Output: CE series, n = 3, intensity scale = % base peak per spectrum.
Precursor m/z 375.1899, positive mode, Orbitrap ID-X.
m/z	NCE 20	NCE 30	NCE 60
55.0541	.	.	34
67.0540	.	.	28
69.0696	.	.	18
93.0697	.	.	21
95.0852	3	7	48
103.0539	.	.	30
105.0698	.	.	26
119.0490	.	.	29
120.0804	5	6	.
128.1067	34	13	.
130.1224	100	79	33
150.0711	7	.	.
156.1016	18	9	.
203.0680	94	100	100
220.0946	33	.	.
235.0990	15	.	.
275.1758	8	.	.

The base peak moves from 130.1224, C7H16NO+, at the lowest energy to 203.0680, C10H10F3O+, at the highest.
adduct	[M+H]+
fragments	220.0946 C10H13F3NO+; 203.0680 C10H10F3O+; 156.1016 C8H14NO2+; 130.1224 C7H16NO+; 128.1067 C7H14NO+; 119.0490 C8H7O+; 105.0698 C8H9+; 103.0539 C8H7+
formula	C18H25F3N2O3
smiles	CC(CC1CCOC1)NC(=O)NCc1ccc(COCC(F)(F)F)cc1
